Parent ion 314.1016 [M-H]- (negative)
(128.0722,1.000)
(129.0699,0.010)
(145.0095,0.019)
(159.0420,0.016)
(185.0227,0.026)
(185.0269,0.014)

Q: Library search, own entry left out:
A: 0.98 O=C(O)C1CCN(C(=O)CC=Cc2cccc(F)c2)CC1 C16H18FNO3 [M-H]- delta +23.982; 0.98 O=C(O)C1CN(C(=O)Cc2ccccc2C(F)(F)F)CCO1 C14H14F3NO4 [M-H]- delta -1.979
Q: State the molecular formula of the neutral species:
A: C15H16F3NO3
Q: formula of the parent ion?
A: C15H15F3NO3-
Q: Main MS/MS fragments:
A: 128.0722 C6H10NO2-
Q: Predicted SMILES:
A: O=C(Cc1cccc(C(F)(F)F)c1)NC1(C(=O)O)CCCC1
Q: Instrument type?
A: Bruker timsTOF Pro 2
Q: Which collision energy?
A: 60 eV
Q: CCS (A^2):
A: 175.2
